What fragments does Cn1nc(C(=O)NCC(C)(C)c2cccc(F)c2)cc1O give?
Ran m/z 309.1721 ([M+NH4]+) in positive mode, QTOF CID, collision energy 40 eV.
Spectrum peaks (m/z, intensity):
strong (>30%): 144.081 [C10H10N+]
medium (5-30%): 121.077 166.097 [C8H12N3O+]
weak (<5%): 143.073 149.072 309.171
Ion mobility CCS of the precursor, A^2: 174.4
